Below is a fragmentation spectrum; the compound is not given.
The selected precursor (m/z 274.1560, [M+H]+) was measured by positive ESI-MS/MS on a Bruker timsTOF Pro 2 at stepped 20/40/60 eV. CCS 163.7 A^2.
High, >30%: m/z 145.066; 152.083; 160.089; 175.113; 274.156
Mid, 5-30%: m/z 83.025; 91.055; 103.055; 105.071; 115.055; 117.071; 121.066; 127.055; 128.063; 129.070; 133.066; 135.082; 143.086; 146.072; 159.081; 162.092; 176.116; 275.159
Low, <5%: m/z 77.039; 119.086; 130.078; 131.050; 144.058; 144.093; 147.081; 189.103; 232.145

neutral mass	273.1477
precursor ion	C15H20N3O2+
fragments	175.113 C12H15O+; 152.083 C7H10N3O+; 145.066 C10H9O+
formula	C15H19N3O2
groups	methoxy, aniline nitrogen, benzene ring, pyrrolidine
smiles	COc1ccc(C2CCCN2c2nnc(C)o2)cc1C
